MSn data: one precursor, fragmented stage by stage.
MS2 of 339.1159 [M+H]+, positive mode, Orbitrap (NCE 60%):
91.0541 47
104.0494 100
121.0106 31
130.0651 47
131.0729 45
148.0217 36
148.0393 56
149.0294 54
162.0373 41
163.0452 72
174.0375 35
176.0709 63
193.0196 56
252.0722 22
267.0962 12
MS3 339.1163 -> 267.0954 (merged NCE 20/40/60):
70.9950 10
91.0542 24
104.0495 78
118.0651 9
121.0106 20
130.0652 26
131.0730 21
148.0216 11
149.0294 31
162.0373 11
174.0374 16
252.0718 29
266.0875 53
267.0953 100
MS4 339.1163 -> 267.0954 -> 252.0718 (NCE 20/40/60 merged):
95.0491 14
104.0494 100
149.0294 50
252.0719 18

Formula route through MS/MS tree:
C19H19N2O2S+ -(C3H4O2)-> C16H15N2S+ -(CH3)-> C15H12N2S+
formula: C19H18N2O2S
name: Neuropathiazol
smiles: CCOC(=O)c1ccc(N(C)c2csc(-c3ccccc3)n2)cc1
